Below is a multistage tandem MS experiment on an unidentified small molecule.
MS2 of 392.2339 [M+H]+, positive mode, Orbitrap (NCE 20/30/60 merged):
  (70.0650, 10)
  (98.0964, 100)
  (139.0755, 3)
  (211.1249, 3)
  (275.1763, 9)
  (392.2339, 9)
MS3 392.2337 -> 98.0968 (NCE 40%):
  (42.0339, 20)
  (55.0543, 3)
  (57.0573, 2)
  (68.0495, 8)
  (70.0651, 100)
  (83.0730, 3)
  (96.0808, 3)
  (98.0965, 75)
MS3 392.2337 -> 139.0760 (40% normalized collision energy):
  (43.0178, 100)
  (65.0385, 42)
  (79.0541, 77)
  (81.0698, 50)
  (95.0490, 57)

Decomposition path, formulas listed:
C24H30N3O2+ -(C18H18N2O2)-> C6H12N+
Question: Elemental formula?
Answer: C24H29N3O2
Question: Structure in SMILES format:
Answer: COc1ccc(C(CNC(=O)C2CCCCN2C)c2c[nH]c3ccccc23)cc1
